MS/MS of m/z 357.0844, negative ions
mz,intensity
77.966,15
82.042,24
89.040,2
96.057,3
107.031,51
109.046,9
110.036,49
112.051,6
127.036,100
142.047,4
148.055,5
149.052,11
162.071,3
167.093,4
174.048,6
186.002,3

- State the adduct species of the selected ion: [M-H]-
- Formula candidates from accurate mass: C14H16F2N4O3S (+1.6 ppm), C12H18F3N2O5P (+3.2 ppm), C17H18F3O3P (-8.1 ppm), C13H18N4O6S (-8.5 ppm); 125 CHNOPSFCl formulas within 10 ppm
- Top-ranked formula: C14H16F2N4O3S
- Assigned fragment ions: 127.036 C7H5F2-, 110.036 C4H4N3O-, 109.046 C7H6F-, 82.042 C3H4N3-, 77.966 NO2S-
- Which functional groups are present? sulfonamide, benzene ring, aryl fluoride
- Elucidated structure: O=S(=O)(NC1CCOC1c1nc(C)n[nH]1)c1ccc(C)c(F)c1F
- Instrument: Bruker timsTOF Pro 2
- CE: 60 eV
- CCS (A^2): 176.3
